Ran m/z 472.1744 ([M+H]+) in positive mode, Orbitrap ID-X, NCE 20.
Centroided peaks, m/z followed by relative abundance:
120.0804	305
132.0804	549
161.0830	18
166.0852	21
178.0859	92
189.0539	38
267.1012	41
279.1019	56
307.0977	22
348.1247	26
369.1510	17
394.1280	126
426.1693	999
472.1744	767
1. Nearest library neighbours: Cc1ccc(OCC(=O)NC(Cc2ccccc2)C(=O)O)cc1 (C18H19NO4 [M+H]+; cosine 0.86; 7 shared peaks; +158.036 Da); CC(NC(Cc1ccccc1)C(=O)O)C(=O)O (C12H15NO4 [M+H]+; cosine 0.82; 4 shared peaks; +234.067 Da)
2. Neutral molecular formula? C28H25NO6
3. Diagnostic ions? 120.0804 = phenylalanine immonium
4. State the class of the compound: Amino acids, peptides, and analogues
5. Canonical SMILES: Cc1c(Cc2ccccc2)c(=O)oc2cc(OCC(=O)NC(Cc3ccccc3)C(=O)O)ccc12
